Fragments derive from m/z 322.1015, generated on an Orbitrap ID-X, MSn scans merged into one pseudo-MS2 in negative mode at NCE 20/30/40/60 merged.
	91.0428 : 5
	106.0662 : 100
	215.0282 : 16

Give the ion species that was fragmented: [M-H]-. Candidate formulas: C8H21ClF2N5O2P (-0.5 ppm), C10H21N5O3S2 (+0.6 ppm), C10H18F5N3OS (-0.9 ppm), C18H17N3OS (-1.4 ppm), C11H19F5NO2P (+4.4 ppm); 25 CHNOPSFCl formulas within 5 ppm. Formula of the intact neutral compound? C18H17N3OS. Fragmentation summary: 215.0282 C11H7N2OS-, 106.0662 C7H8N-, 91.0428 C6H5N-. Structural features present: urea, benzene ring, pyridine, thiophene. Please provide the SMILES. Cc1cccc(NC(=O)NCc2cncc(-c3ccsc3)c2)c1.
